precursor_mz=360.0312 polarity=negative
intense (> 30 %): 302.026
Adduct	[M-H]-
Neutral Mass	361.0387
Candidate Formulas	C14H16ClNO6S (-0.6 ppm), C9H17Cl2N5O4S (+1.8 ppm), C13H5F2N7O4 (+3.8 ppm), C16H12NO7P (+9.2 ppm), C14H17Cl2N3O2S (-9.4 ppm); 143 CHNOPSFCl formulas within 10 ppm
Formula	C14H16ClNO6S
Groups	carboxylic acid, sulfonamide, benzene ring, aryl chloride
Smiles	C1C=C(CNS(=O)(=O)c2ccc(OCC(=O)O)c(Cl)c2)COC1
Instrument	Bruker timsTOF Pro 2
Collision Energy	20 eV
Ccs	237.5
